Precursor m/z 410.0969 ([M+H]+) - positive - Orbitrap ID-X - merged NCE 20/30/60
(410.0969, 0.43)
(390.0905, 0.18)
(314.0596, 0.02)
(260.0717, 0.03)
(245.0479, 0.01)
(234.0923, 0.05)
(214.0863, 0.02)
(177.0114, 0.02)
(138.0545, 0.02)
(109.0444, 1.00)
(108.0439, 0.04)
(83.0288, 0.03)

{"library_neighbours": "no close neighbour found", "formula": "C21H16FN3O3S", "fragments": "390.0905 C21H16N3O3S+; 260.0717 C14H11FNO3+; 234.0923 C13H13FNO2+; 109.0444 C7H6F+; 108.0439 C6H6NO+", "groups": "amide, benzene ring, pyridine, thiazole, aryl fluoride", "smiles": "Cn1cc(OCc2ccc(F)cc2)c(=O)cc1C(=O)Nc1nc2ccccc2s1"}
